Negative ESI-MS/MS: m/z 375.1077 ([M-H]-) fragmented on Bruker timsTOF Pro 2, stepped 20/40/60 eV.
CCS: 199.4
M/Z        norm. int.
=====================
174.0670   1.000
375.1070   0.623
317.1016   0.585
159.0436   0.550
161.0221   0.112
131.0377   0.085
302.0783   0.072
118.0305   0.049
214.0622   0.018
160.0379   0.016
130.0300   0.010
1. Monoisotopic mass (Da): 376.1147
2. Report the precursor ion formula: C18H14F3N4O2-
3. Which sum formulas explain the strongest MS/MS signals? 317.1016 C16H12F3N4-; 174.0670 C9H8N3O-
4. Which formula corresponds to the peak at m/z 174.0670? C9H8N3O-
5. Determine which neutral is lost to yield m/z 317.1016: C2H2O2
6. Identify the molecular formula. C18H15F3N4O2
7. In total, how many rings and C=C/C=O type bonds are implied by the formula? 12
8. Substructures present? amide; benzene ring; trifluoromethyl
9. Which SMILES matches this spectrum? Cn1ncnc1-c1ccc(OCC(=O)Nc2cccc(C(F)(F)F)c2)cc1
